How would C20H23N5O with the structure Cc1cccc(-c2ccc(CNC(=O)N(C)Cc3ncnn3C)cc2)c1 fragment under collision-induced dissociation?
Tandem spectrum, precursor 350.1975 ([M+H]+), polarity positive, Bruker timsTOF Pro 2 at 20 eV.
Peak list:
[84.055,319] (C3H6N3+); [127.098,999] (C5H11N4+); [181.101,142] (C14H13+)
